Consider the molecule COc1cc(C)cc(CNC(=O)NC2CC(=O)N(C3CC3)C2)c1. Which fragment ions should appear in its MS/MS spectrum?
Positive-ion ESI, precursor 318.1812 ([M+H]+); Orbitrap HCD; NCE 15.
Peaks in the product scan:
large [30-100%]: [124.076,135.080]
medium [5-30%]: [141.102,175.112,195.113,318.181]
small [0-5%]: [58.065,96.081,167.081,178.086]
